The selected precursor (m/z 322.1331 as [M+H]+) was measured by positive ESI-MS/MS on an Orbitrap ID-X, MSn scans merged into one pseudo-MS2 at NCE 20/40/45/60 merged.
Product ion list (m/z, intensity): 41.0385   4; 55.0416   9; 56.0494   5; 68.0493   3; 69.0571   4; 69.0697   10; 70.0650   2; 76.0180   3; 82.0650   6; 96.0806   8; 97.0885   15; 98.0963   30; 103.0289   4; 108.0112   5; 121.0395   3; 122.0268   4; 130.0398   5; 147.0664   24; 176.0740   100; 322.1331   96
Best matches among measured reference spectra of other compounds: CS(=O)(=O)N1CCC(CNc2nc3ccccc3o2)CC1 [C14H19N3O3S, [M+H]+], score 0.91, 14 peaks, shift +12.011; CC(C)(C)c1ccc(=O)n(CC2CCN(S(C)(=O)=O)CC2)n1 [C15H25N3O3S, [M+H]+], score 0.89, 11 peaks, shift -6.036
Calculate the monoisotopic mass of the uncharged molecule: 321.1259
Formula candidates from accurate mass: C14H19N5O2S (-0.4 ppm), C14H25ClNO3P (-0.7 ppm), C12H21FN3O4P (+1.4 ppm), C9H22F3N5S2 (-3.3 ppm), C8H22Cl2FN7O (+3.5 ppm); 23 CHNOPSFCl formulas within 5 ppm
Proposed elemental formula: C14H19N5O2S
Fragment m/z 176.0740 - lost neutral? C7H6N4
Structure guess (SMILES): CS(=O)(=O)N1CCC(CNc2ncnc3cnccc23)CC1
